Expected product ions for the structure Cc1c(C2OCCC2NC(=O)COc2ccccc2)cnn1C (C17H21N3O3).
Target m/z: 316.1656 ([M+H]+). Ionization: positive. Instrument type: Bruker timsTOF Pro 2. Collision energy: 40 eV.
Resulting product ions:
77.0388 62 C6H5+
79.0545 34 C6H7+
97.0768 25 C5H9N2+
98.0606 39 C5H8NO+
107.0499 100 C7H7O+
109.0767 44 C6H9N2+
137.0720 18 C7H9N2O+
152.0826 19 C7H10N3O+
